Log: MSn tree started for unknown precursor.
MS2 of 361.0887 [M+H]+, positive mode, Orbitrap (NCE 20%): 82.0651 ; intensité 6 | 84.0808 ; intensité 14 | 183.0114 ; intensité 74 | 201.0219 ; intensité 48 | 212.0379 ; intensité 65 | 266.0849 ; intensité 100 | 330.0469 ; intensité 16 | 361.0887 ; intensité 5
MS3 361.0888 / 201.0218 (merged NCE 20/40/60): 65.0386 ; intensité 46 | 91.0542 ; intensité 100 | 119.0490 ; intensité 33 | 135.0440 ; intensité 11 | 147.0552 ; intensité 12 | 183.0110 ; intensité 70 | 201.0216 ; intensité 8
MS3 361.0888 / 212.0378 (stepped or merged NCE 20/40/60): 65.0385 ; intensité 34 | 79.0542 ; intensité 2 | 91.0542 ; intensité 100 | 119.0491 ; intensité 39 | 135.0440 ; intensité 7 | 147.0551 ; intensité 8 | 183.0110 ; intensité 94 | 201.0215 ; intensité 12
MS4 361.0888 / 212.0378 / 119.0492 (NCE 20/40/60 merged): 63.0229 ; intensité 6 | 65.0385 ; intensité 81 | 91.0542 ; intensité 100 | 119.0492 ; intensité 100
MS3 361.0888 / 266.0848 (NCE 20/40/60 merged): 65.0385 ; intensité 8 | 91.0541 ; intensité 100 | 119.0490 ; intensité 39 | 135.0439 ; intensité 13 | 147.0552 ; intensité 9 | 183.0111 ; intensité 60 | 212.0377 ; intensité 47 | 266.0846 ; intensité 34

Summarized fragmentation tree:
C14H21N2O5S2+, minus C5H11NO2S gives C9H10NO3S+, minus CH3NO2S gives C8H7O+
C14H21N2O5S2+, minus CH5NO2S gives C13H16NO3S+
FORMULA: C14H20N2O5S2
SMILES: CNS(=O)(=O)C1CCN(S(=O)(=O)c2cccc3c2OCC3)CC1
